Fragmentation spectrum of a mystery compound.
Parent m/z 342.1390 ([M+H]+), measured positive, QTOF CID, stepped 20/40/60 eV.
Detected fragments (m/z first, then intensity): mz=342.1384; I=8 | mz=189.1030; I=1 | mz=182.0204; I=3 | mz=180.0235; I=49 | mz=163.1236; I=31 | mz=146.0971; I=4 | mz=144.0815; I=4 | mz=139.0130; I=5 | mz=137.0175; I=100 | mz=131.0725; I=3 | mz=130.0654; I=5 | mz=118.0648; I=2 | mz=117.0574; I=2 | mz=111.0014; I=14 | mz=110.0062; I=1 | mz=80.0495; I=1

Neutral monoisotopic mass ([M+H]+): 342.1390 - 1.0073 = 341.1317 Da
At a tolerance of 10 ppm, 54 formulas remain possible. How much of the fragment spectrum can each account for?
C14H20FN5O2S -1.3 ppm, 100%
C17H19N5OS +2.0 ppm, 98%
C15H24N3O2PS -2.8 ppm, 98%
C16H24ClN3OS -3.3 ppm, 97%
C15H21FN3O3P +3.7 ppm, 98%
Rather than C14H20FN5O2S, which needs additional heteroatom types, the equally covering C17H19N5OS is selected (+2.0 ppm, RDBE 11).
Main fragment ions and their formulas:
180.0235 C7H6N3OS+, loss of C10H14N2
163.1236 C10H15N2+, loss of C7H5N3OS
146.0971 C10H12N+, loss of C7H8N4OS
144.0815 C10H10N+, loss of C7H10N4OS
137.0175 C6H5N2S+, loss of C11H15N3O
130.0654 C9H8N+, loss of C8H12N4OS
Note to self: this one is O=C(NCc1cn2ccsc2n1)N1CCC(c2ccncc2)CC1, C17H19N5OS.
